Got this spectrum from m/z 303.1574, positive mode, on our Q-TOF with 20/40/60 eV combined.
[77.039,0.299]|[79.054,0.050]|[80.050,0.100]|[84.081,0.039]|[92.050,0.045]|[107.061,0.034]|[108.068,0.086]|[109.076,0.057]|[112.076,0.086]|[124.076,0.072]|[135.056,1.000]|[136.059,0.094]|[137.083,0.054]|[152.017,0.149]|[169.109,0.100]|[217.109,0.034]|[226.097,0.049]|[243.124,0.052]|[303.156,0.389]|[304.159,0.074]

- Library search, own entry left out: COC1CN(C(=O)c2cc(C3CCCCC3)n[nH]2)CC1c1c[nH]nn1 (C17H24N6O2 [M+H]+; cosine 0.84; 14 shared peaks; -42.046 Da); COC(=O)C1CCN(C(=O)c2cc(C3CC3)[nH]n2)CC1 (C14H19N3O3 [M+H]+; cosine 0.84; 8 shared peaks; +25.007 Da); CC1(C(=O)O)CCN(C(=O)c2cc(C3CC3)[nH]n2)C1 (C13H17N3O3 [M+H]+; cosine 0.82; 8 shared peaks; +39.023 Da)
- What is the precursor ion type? [M+H]+
- Formula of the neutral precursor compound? C14H18N6O2
- Assigned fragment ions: 169.109 C7H13N4O+; 135.056 C7H7N2O+; 80.050 C5H6N+
- Give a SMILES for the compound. COC1CN(C(=O)c2cc(C3CC3)[nH]n2)CC1c1c[nH]nn1
